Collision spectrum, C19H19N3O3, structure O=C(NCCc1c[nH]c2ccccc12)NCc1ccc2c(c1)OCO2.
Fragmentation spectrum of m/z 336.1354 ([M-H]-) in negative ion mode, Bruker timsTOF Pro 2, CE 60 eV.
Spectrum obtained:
[159.093,100]
[142.066,31]
[91.019,29] C6H3O-
[130.066,16]
[116.051,14] C8H6N-
[129.061,9] C9H7N-
[129.056,8]
[121.032,4] C7H5O2-
[160.092,4]
[160.090,2]
[157.075,2]
Ion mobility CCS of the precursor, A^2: 177.3
